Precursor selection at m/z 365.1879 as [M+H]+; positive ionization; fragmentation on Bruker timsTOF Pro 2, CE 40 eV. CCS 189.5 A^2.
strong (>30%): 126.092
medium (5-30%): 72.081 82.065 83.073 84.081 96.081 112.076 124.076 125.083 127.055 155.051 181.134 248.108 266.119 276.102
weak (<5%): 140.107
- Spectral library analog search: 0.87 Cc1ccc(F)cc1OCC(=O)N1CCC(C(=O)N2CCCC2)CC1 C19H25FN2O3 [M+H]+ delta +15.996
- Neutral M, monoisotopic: 364.1798
- Provide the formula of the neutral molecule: C19H25FN2O4
- Major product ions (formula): 181.134 C10H17N2O+; 155.051 C8H8FO2+; 126.092 C7H12NO+; 84.081 C5H10N+; 72.081 C4H10N+
- Structure, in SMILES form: COc1ccc(OCC(=O)N2CCC(C(=O)N3CCCC3)CC2)cc1F
